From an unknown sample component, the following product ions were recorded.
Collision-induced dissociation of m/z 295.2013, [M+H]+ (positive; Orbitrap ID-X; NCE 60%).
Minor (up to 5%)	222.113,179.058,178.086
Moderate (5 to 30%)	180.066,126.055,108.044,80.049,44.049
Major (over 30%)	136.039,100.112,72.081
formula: C16H26N2O3
name: proparacaine
smiles: CCCOc1ccc(C(=O)OCCN(CC)CC)cc1N
